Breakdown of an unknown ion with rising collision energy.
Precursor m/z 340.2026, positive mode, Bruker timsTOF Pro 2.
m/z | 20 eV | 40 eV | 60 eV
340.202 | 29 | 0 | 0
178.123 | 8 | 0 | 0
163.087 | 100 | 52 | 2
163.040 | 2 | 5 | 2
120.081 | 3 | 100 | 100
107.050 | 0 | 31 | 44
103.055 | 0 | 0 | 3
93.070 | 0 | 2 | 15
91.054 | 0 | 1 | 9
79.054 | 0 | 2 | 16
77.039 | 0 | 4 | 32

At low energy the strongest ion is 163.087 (C9H11N2O+), but at high energy 120.081 (C8H10N+) outgrows it.
adduct: [M+H]+
formula: C20H25N3O2
smiles: Cc1ccc(CNC(=O)N2Cc3ccccc3OC(C)(C)C2)nc1C
name: N-[(5,6-dimethylpyridin-2-yl)methyl]-2,2-dimethyl-2,3,4,5-tetrahydro-1,4-benzoxazepine-4-carboxamide
